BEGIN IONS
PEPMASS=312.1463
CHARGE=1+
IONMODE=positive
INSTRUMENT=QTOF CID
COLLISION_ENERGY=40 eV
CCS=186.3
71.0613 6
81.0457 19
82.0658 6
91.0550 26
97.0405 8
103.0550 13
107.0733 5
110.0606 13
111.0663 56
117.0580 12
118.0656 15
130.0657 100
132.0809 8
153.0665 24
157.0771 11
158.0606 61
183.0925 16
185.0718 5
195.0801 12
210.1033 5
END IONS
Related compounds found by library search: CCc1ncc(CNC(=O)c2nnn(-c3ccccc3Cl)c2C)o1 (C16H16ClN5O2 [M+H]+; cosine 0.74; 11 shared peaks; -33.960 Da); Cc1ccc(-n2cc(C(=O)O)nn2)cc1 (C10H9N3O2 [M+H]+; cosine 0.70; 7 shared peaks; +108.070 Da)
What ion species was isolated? [M+H]+
Neutral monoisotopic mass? 311.1382
Formula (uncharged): C16H17N5O2
What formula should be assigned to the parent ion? C16H18N5O2+
Substructures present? amide; benzene ring
Which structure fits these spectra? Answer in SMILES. CCc1ncc(CNC(=O)c2cn(-c3ccccc3C)nn2)o1
